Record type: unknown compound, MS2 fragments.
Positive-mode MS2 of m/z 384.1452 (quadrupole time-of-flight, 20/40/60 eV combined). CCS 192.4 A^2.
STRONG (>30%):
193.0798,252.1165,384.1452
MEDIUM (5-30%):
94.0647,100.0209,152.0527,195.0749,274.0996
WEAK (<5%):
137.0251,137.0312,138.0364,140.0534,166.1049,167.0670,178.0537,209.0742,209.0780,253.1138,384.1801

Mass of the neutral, [M+Na]+ basis: 384.1452 - 22.9892 = 361.1560 Da
Exam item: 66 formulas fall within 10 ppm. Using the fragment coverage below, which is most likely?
C15H22F3N5S +3.3 ppm, 100%
C17H23N5O2S -3.5 ppm, 100%
C11H21FN9O2P +5.5 ppm, 100%
Explained-intensity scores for C17H23N5O2S and C15H22F3N5S are indistinguishable; the molecular formula is C17H23N5O2S (-3.5 ppm, RDBE 9).
Fragment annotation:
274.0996 C12H17N3NaOS+, loss of C5H6N2O
252.1165 C12H18N3OS+, loss of C5H5N2NaO
193.0798 C10H13N2S+, loss of C7H10N3NaO2
152.0527 C8H10NS+, loss of C9H13N4NaO2
100.0209 C4H6NS+, loss of C13H17N4NaO2
94.0647 C6H8N+, loss of C11H15N4NaO2S
Substructure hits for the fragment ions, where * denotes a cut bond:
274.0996 *C(C)N1CCC(NC(C)=O)(c2nc(C)cs2)C1
252.1165 *C(C)N1CCC(NC(C)=O)(c2nc(C)cs2)C1
193.0798 *C(C)N1CCC(*)(c2nc(C)cs2)C1
100.0209 *c1nc(C)cs1
Structure: c1(C(C)N2CCC(NC(C)=O)(c3nc(C)cs3)C2)nc(C2CC2)no1 (C17H23N5O2S).
Some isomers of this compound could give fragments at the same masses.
